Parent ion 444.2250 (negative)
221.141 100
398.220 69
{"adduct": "[M+HCOO]-", "candidate_formulas": "C21H37NO2S2 (+0.6 ppm), C21H29N5O3 (-0.6 ppm), C20H33NO7 (+2.7 ppm), C19H28F3N5O (+5.5 ppm), C16H35ClFN5OS (+8.3 ppm); 54 CHNOPSFCl formulas within 10 ppm", "formula": "C21H29N5O3", "neutral_losses": "CH2O2 (formic acid from the adduct) to 398.220", "smiles": "CCOc1cc(NC2CCN(C(=O)NCc3cc(C)cc(OC)c3)CC2)ncn1", "instrument": "Bruker timsTOF Pro 2", "collision_energy": "20 eV", "ccs": "215.7"}
